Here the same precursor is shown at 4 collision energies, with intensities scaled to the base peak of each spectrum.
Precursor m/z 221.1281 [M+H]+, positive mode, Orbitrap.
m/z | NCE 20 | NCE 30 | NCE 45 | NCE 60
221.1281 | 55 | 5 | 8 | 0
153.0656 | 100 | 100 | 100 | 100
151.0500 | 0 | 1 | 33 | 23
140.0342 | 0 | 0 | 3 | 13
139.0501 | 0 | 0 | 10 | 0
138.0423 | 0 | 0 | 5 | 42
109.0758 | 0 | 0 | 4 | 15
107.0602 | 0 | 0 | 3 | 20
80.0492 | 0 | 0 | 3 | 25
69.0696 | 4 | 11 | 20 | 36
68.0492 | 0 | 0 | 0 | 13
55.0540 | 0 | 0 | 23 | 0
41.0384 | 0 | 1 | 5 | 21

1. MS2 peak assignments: 153.0656 C7H9N2O2+; 151.0500 C7H7N2O2+; 138.0423 C6H6N2O2+; 109.0758 C6H9N2+; 107.0602 C6H7N2+; 80.0492 C5H6N+; 69.0696 C5H9+; 68.0492 C4H6N+
2. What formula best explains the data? C12H16N2O2
3. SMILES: CN(c1cc(C(=O)O)ccn1)C1CCCC1
4. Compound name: 2-[cyclopentyl(methyl)amino]pyridine-4-carboxylic acid
